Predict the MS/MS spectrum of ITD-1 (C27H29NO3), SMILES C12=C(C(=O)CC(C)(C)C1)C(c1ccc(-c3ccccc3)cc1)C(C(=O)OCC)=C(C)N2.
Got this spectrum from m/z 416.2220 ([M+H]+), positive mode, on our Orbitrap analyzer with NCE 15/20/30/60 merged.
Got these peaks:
masses = [119.0856, 150.0553, 178.0503, 216.1026, 234.1131, 262.1441]
heights = [3, 3, 18, 3, 95, 100]
ion = ["C9H11+", "C8H8NO2+", "C9H8NO3+", "C13H14NO2+", "C13H16NO3+", "C15H20NO3+"]
